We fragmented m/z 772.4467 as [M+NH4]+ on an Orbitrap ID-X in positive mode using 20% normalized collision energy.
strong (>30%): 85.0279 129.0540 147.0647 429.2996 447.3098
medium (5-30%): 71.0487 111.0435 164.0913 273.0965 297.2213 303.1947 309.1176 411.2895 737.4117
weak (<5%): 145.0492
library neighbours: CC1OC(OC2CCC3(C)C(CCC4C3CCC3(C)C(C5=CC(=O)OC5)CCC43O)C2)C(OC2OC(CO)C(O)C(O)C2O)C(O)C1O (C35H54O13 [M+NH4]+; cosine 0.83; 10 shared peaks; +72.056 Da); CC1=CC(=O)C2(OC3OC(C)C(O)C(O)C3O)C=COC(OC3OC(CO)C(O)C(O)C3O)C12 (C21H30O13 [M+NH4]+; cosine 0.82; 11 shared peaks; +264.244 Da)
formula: C39H62O14
precursor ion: C39H66NO14+
rdbe: 9
class: Lipids and lipid-like molecules / Steroids and steroid derivatives
smiles: CC1CCC2(OC1)OC1CC3C4CC(=O)C5CC(OC6OC(CO)C(O)C(O)C6OC6OC(C)C(O)C(O)C6O)CCC5(C)C4CCC3(C)C1(O)C2C
name: 25(R)-3
